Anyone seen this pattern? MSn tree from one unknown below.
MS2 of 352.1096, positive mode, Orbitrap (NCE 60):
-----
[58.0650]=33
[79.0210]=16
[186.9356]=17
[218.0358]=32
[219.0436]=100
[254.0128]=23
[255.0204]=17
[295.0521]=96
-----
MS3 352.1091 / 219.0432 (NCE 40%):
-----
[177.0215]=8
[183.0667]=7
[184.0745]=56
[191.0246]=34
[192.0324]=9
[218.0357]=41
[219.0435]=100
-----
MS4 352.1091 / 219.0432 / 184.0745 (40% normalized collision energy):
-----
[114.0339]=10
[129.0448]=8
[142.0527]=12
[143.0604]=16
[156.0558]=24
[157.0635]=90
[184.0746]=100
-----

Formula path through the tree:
C16H20Cl2N5+, minus C6H12ClN gives C10H8ClN4+, minus Cl gives C10H8N4+
Adduct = [M+H]+
Formula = C16H19Cl2N5
Smiles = C1C(C)NC(C)CN1c1ncc(-c2cccc(Cl)c2Cl)c(N)n1
